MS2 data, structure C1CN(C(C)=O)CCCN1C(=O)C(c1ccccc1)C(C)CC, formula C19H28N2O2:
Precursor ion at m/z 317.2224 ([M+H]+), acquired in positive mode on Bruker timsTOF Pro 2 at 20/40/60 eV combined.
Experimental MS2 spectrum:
+++ (over 30%):
91.0548 [C7H7+] 105.0706 143.1189 [C7H15N2O+]
++ (5 to 30%):
100.0763 [C5H10NO+] 101.1078 [C5H13N2+] 147.1178 [C11H15+] 317.2234 [C19H29N2O2+]
+ (up to 5%):
79.0545 [C6H7+] 103.0548 [C8H7+] 126.0919 [C7H12NO+]
CCS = 171.4
